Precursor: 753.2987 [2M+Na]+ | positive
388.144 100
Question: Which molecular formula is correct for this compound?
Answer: C18H21F2N3O3
Question: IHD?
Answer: 9
Question: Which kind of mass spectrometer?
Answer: Bruker timsTOF Pro 2
Question: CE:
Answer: stepped 20/40/60 eV
Question: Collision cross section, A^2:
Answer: 275.8
